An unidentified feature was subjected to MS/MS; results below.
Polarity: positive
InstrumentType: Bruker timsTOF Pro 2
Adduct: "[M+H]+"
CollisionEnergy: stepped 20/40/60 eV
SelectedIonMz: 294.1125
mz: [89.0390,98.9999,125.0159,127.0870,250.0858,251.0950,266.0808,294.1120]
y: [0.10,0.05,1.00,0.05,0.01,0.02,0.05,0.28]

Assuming [M+H]+, subtracting the adduct gives 294.1125 - 1.0073 = 293.1052 Da for the neutral.
My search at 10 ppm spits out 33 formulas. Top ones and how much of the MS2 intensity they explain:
C8H13F2N7O3 +1.5 ppm, 100%
C11H15N7OS -2.2 ppm, 100%
C13H16ClN5O +3.0 ppm, 100%
Equal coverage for C13H16ClN5O and C8H13F2N7O3 in the MS/MS; the formula we report is C13H16ClN5O (+3.0 ppm, RDBE 8).
Interpretation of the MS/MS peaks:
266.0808 C11H13ClN5O+, loss of ethylene (C2H4)
125.0159 C7H6Cl+, loss of C6H11N5O; chlorobenzyl
89.0390 C7H5+, loss of C6H12ClN5O
The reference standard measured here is 4-{1-[(3-chlorophenyl)methyl]-1H-1,2,3,4-tetrazol-5-yl}-1,4-oxazepane, C13H16ClN5O, Clc1cccc(Cn2nnnc2N2CCCOCC2)c1.
